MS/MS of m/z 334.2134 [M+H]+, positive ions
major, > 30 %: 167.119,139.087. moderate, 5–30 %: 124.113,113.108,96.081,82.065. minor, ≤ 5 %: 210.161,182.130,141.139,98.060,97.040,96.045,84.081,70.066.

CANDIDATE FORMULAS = C16H32NO4P (-2.3 ppm), C18H27N3O3 (+2.6 ppm), C18H27F4N (-5.5 ppm), C13H25F2N7O (-8.2 ppm), C23H27NO (-9.4 ppm); 18 CHNOPSFCl formulas within 10 ppm
FORMULA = C18H27N3O3
FRAGMENTS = 167.119 C9H15N2O+; 141.139 C8H17N2+; 139.087 C7H11N2O+; 124.113 C8H14N+; 113.108 C6H13N2+; 98.060 C5H8NO+; 96.081 C6H10N+; 82.065 C5H8N+
GROUPS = methoxy; tertiary amine; urea; benzene ring; pyrrolidine
NAME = N-[2-(4-methoxyphenoxy)ethyl]-[1,3'-bipyrrolidine]-1'-carboxamide
SMILES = COc1ccc(OCCNC(=O)N2CCC(N3CCCC3)C2)cc1
INSTRUMENT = Bruker timsTOF Pro 2
COLLISION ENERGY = 40 eV
CCS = 173.9
